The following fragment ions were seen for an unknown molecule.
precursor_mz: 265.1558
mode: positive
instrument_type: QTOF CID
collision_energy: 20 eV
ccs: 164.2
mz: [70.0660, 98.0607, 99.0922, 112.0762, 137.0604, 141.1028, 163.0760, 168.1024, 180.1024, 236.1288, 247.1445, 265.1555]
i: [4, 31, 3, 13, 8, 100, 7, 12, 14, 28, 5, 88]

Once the [M+H]+ adduct is accounted for, M = 265.1558 - 1.0073 = 264.1485 Da.
10 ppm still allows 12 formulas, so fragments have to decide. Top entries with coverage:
C11H21FN2O4 0.0 ppm, 65%
C14H20N2O3 +4.3 ppm, 98%
C9H21ClN6O +7.5 ppm, 74%
C8H21N6O2P +8.2 ppm, 82%
best_formula=C14H20N2O3 ppm_error=+4.3 rdbe=6
Product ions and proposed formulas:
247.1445 C14H19N2O2+, loss of water (H2O)
236.1288 C13H18NO3+, loss of CH3N
180.1024 C10H14NO2+, loss of C4H7NO
168.1024 C9H14NO2+, loss of C5H7NO
141.1028 C7H13N2O+, loss of C7H8O2
137.0604 C8H9O2+, loss of C6H12N2O
112.0762 C6H10NO+, loss of C8H11NO2
98.0607 C5H8NO+, loss of C9H13NO2
70.0660 C4H8N+, loss of C10H13NO3; pyrrolinium (proline/pyrrolidine immonium)
Substructures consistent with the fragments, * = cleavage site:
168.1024 *NCCOc1cccc(OC)c1
141.1028 *CCNC(=O)C1CCNC1
137.0604 *COc1cccc(OC)c1
98.0607 *C(=O)C1CCNC1
Our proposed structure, COc1cccc(OCCNC(=O)C2CCNC2)c1, matches the formula C14H20N2O3.
